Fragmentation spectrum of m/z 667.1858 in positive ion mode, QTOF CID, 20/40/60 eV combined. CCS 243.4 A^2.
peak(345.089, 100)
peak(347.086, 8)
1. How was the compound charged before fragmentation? [2M+Na]+
2. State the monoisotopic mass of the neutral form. 322.0987
3. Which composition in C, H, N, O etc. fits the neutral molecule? C15H18N2O4S
